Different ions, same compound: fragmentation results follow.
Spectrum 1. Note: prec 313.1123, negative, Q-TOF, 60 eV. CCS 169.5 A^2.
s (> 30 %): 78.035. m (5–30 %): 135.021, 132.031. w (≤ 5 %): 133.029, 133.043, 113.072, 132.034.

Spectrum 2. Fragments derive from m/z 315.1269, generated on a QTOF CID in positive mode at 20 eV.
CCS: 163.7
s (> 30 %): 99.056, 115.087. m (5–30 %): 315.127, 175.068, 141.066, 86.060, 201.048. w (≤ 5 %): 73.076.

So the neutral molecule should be 314.1196 from 313.1123 as [M-H]-; 314.1196 from 315.1269 as [M+H]+.
Predicted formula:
C13H16F2N4O3
MS2 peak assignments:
from the [M-H]- precursor, 132.031 C7H4N2O-, 78.035 C5H4N-
Connectivity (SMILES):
O=C1CCN(C(=O)Nc2cccnc2OCC(F)F)CCN1
